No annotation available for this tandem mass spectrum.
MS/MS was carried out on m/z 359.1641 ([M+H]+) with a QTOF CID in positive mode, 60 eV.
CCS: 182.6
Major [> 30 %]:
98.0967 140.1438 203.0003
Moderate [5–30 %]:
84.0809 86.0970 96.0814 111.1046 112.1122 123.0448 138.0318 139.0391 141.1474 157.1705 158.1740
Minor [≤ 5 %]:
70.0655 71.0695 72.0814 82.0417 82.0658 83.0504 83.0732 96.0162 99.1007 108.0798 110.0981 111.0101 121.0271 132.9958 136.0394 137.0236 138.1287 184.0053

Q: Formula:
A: C16H26N2O5S
Q: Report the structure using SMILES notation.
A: CCCCN1CCC(NS(=O)(=O)c2c(C)oc(C)c2C(=O)O)CC1
